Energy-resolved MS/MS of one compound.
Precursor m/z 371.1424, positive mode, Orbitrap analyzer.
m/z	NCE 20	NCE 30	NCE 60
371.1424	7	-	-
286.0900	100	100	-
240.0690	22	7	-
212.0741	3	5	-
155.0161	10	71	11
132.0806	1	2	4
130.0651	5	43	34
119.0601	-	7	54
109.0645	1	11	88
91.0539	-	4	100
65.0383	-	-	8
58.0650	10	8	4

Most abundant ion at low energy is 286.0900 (C16H16NO2S+); at high energy it is 91.0539 (C7H7+).
1. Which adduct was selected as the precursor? [M+H]+
2. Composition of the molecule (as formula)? C20H22N2O3S
3. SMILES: Cc1ccc(S(=O)(=O)N2Cc3ccccc3CC2C(=O)N2CCC2)cc1
